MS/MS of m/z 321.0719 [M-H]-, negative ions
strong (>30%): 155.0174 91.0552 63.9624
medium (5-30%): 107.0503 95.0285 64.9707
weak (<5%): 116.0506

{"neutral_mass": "322.0787", "formula": "C15H15FN2O3S", "groups": "amide; sulfonamide; benzene ring; aryl fluoride", "smiles": "Cc1ccccc1S(=O)(=O)NC(C(N)=O)c1ccc(F)cc1", "instrument": "Bruker timsTOF Pro 2", "collision_energy": "60 eV", "ccs": "167.0"}
